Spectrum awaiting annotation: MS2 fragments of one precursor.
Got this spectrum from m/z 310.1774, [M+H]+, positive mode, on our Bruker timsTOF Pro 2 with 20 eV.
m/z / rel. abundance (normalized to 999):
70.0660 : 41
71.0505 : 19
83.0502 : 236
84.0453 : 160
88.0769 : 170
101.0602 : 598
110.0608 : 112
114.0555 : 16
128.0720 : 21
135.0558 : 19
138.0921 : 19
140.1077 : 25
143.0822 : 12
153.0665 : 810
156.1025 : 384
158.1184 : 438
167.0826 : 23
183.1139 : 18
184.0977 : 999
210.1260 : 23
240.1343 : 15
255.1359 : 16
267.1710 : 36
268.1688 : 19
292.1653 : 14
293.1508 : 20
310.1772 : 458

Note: [M+H]+ assumed; M = 310.1774 - 1.0073 = 309.1701 Da.
The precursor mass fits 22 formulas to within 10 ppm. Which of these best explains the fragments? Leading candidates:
C15H23N3O4 +4.1 ppm, 96%
C10H24ClN7O2 +6.9 ppm, 72%
C9H24N7O3P +7.4 ppm, 75%
C11H25FN5O2P -9.3 ppm, 72%
C12H25ClFN5O -9.8 ppm, 54%
Fragment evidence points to C15H23N3O4; deviation +4.1 ppm, 6 rings plus double bonds.
The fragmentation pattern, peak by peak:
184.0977 C9H14NO3+, loss of C6H10N2O
158.1184 C8H16NO2+, loss of C7H8N2O2
156.1025 C8H14NO2+, loss of C7H10N2O2
153.0665 C7H9N2O2+, loss of C8H15NO2
110.0608 C6H8NO+, loss of C9H16N2O3
101.0602 C5H9O2+, loss of C10H15N3O2
88.0769 C4H10NO+, loss of C11H14N2O3
84.0453 C4H6NO+, loss of C11H18N2O3
83.0502 C5H7O+, loss of C10H17N3O3
Substructures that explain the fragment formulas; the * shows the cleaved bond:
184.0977 *C(=O)N1CC(C)OC2(CCOC2)C1
158.1184 *N1CC(C)OC2(CCOC2)C1
156.1025 *N1CC(C)OC2(CCOC2)C1
153.0665 *C(=O)Nc1c(CC)noc1C
This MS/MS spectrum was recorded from CCc1noc(C)c1NC(=O)N1CC(C)OC2(CCOC2)C1, which has the formula C15H23N3O4.
